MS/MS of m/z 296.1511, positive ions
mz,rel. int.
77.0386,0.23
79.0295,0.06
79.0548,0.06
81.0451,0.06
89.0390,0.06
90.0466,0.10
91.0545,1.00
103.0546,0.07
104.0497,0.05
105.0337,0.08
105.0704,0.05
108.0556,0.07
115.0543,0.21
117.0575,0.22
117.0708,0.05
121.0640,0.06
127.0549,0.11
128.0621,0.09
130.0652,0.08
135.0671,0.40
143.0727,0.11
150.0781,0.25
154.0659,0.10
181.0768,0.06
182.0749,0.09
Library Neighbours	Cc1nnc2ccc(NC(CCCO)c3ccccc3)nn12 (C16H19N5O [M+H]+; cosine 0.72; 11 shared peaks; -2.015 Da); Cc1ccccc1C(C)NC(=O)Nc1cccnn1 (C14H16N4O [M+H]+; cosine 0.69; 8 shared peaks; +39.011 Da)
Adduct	[M+H]+
Neutral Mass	295.1433
Formula	C16H17N5O
Name	3-methyl-N-(2-phenyloxolan-3-yl)-[1,2,4]triazolo[4,3-b]pyridazin-6-amine
Smiles	Cc1nnc2ccc(NC3CCOC3c3ccccc3)nn12
Instrument	Bruker timsTOF Pro 2
Collision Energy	60 eV
Ccs	168.4
